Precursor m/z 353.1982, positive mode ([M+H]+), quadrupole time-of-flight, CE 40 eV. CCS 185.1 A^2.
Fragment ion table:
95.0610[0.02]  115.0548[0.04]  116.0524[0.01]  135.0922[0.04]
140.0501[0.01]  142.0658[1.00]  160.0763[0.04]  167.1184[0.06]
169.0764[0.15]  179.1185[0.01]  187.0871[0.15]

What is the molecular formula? C20H24N4O2
Give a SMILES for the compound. c1nn(C)cc1C1OCCCC1CNc1nc2ccccc2cc1CO
